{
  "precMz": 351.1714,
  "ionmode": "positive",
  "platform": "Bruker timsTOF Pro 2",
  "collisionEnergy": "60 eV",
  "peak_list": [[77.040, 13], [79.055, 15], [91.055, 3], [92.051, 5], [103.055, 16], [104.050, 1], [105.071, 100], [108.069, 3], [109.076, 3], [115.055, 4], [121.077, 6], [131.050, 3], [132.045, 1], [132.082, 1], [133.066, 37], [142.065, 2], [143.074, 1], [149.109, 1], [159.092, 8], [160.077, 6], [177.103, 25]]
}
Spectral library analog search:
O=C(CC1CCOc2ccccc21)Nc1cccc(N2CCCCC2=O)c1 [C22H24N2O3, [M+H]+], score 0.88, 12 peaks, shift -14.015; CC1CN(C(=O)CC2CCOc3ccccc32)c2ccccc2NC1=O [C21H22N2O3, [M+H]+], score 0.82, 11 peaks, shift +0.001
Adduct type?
[M+H]+
So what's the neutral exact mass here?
350.1630
Which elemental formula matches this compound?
C21H22N2O3
Formula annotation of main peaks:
177.103 C10H13N2O+, 133.066 C9H9O+, 105.071 C8H9+, 103.055 C8H7+, 79.055 C6H7+
Resolved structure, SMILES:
O=C(CC1CCOc2ccccc21)Nc1cccc(N2CCCC2=O)c1
